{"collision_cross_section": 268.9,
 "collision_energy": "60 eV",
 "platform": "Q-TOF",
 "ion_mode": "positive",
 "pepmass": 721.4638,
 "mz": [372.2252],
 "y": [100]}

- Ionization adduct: [2M+Na]+
- Formula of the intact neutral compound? C19H31N3O3
- Assign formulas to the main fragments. 372.2252 C19H31N3NaO3+
